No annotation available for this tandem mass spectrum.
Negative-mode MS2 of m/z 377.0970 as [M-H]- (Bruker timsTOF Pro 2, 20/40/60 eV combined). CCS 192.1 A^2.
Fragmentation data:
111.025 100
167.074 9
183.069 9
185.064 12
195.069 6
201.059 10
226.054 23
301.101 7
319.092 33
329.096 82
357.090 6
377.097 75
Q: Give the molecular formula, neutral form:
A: C18H19FN2O4S
Q: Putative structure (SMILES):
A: S(=O)(=O)(c1ccc(NC(=O)COc2ccccc2F)cc1)N1CCCC1
